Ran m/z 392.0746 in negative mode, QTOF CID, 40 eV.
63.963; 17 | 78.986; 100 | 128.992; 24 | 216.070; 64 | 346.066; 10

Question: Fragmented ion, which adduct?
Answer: [M+HCOO]-
Question: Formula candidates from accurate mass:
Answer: C10H16F3N3O5S (+0.3 ppm), C12H20ClF2NO4S (-1.6 ppm), C15H19ClFNO3S (+1.7 ppm), C10H19F2N3O4S2 (-6.1 ppm); 97 CHNOPSFCl formulas within 10 ppm
Question: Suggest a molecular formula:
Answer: C15H19ClFNO3S
Question: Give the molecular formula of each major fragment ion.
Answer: 216.070 C9H14NO3S-; 128.992 C6H3ClF-; 78.986 CH3O2S-
Question: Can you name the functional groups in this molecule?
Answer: amide, sulfone, benzene ring, aryl fluoride, aryl chloride
Question: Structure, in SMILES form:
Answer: CS(=O)(=O)CC1CCC(NC(=O)c2ccc(F)cc2Cl)CC1
Question: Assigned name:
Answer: 2-chloro-4-fluoro-N-[4-(methanesulfonylmethyl)cyclohexyl]benzamide
